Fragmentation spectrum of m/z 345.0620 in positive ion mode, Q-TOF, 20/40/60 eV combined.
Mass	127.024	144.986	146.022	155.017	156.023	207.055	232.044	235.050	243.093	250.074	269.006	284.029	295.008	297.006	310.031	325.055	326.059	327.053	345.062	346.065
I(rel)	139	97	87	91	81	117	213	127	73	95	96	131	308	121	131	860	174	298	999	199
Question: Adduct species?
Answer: [M+H]+
Question: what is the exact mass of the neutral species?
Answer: 344.0539
Question: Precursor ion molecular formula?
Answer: C15H13ClF3N2O2+
Question: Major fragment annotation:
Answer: 325.055 C15H12ClF2N2O2+, 310.031 C14H9ClF2N2O2+, 295.008 C13H6ClF2N2O2+
Question: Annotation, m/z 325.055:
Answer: C15H12ClF2N2O2+
Question: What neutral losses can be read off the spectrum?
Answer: FH (hydrogen fluoride) to 325.055
Question: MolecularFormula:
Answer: C15H12ClF3N2O2
Question: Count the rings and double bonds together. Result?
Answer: 9
Question: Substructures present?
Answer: amide; methoxy; benzene ring; pyridine; trifluoromethyl; aryl chloride
Question: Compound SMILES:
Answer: COc1ccc(N(C)C(=O)c2cccnc2C(F)(F)F)cc1Cl
